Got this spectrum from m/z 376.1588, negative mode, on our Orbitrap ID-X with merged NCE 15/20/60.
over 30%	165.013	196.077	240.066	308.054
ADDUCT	[M+Cl]-
NEUTRAL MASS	341.1903
FORMULA	C20H24FN3O
PRECURSOR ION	C20H24ClFN3O-
